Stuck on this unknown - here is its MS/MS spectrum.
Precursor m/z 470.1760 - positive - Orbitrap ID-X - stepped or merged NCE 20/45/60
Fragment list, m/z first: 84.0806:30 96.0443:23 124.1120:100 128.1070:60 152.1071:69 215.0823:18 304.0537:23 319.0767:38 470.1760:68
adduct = [M+H]+
neutral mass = 469.1681
formula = C24H25ClFN5O2
rdbe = 14
class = Diazanaphthalenes / Benzodiazines
groups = amide; methoxy; tertiary amine; aniline nitrogen; benzene ring; piperidine; pyrimidine
name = Dacomitinib
smiles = COc1cc2ncnc(Nc3ccc(F)c(Cl)c3)c2cc1NC(=O)C=CCN1CCCCC1
